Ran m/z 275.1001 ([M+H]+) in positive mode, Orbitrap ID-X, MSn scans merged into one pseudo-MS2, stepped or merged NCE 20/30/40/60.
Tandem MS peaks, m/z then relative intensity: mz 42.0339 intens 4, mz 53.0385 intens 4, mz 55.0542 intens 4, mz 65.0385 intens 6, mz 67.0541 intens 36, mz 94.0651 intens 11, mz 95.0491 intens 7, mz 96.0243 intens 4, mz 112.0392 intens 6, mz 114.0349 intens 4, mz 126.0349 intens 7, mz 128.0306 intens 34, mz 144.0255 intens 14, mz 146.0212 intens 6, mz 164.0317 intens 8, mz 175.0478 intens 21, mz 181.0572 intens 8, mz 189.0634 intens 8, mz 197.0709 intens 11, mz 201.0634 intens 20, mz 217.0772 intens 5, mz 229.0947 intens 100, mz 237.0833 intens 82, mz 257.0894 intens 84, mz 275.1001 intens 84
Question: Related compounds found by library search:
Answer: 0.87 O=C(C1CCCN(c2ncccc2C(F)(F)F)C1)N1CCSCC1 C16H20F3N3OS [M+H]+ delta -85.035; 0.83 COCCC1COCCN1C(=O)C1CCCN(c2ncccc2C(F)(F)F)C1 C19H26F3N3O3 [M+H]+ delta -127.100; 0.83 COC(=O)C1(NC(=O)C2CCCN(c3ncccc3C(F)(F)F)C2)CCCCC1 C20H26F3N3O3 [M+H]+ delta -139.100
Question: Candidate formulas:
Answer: C12H13F3N2O2 (-0.3 ppm), C7H19N2O7P (-0.6 ppm), C13H17F2O2P (-2.2 ppm), C7H14ClF3N6 (+2.8 ppm), C15H15FN2S (-4.3 ppm); 15 CHNOPSFCl formulas within 5 ppm
Question: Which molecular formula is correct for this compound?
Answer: C12H13F3N2O2
Question: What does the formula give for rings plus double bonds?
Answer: 6
Question: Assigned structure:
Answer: O=C(O)C1CCCN(c2ncccc2C(F)(F)F)C1
